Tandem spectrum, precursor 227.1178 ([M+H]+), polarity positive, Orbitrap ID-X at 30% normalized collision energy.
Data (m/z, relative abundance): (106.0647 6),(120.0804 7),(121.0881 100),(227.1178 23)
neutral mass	226.1106
candidate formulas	C14H14N2O (-0.4 ppm), C6H16ClFN6 (-1.7 ppm), C6H18N4O3S (+2.5 ppm)
formula	C14H14N2O
fragments	121.0881 C8H11N+, 120.0804 C8H10N+, 106.0647 C7H8N+
class	Organic oxygen compounds > Organooxygen compounds > Carbonyl compounds
smiles	CC(C)(C(=O)c1cccnc1)c1cccnc1
name	metyrapone
